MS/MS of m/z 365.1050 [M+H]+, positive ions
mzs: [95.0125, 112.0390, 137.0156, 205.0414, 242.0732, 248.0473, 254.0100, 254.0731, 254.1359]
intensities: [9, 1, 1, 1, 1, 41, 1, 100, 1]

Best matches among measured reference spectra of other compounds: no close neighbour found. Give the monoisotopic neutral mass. 364.0979. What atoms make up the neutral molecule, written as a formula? C21H17ClN2O2. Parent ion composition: C21H18ClN2O2+. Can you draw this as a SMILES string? O=C(NCC(c1ccccc1Cl)c1c[nH]c2ccccc12)c1ccco1. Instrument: Orbitrap ID-X. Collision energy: 20% (normalized).
